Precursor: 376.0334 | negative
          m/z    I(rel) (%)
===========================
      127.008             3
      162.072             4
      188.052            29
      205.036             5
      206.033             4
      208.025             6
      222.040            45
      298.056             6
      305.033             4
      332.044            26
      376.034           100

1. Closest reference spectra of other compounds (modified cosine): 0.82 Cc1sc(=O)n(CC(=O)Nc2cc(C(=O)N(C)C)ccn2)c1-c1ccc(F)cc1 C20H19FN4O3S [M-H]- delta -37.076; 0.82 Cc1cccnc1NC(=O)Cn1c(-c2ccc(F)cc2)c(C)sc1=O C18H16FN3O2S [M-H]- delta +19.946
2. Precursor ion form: [M-H]-
3. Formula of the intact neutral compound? C17H13ClFN3O2S
4. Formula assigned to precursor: C17H12ClFN3O2S-
5. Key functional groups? amide, benzene ring, pyridine, thiazole, aryl fluoride, aryl chloride
6. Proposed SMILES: c1cc(-c2c(C)sc(=O)n2CC(=O)Nc2ccc(Cl)cn2)ccc1F
7. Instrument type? Bruker timsTOF Pro 2
8. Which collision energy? 20 eV
9. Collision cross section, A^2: 184.3
